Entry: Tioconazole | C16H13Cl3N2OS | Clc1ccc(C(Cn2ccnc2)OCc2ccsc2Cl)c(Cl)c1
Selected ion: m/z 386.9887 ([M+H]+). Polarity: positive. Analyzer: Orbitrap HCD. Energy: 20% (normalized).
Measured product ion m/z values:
69.0446(11) 130.9716(100) 199.0091(14) 386.9886(91)
